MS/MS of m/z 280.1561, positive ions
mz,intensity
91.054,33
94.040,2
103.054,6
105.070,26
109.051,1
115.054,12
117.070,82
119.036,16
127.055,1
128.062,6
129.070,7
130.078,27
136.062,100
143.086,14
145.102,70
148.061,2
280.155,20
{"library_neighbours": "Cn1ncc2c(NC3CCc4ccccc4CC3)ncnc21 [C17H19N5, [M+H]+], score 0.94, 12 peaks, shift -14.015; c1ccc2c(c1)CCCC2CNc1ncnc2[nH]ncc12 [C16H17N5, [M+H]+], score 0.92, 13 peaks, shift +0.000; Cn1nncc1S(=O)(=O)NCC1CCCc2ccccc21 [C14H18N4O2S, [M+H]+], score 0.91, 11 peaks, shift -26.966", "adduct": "[M+H]+", "formula": "C16H17N5", "precursor_ion": "C16H18N5+", "fragments": "145.102 C11H13+, 136.062 C5H6N5+, 117.070 C9H9+", "smiles": "c1ccc2c(c1)CCC(CNc1ncnc3nc[nH]c13)C2", "instrument": "Bruker timsTOF Pro 2", "collision_energy": "40 eV", "ccs": "161.3"}
